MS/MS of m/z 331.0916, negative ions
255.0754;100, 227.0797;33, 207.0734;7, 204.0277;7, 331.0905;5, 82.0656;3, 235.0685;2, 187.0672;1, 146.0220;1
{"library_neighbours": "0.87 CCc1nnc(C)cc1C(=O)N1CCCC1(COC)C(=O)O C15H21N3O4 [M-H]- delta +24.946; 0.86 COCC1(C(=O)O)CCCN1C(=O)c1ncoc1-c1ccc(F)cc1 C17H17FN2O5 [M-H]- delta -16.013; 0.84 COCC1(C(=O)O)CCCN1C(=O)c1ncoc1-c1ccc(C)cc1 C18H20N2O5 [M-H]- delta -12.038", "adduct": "[M-H]-", "candidate_formulas": "C14H15F3N2O4 (+1.5 ppm), C18H21O2PS (-3.3 ppm), C11H24O7S2 (+7.6 ppm); 79 CHNOPSFCl formulas within 10 ppm", "formula": "C14H15F3N2O4", "smiles": "COCC1(C(=O)O)CCCN1C(=O)c1ccc(C(F)(F)F)cn1", "instrument": "Bruker timsTOF Pro 2", "collision_energy": "20 eV", "ccs": "168.7"}
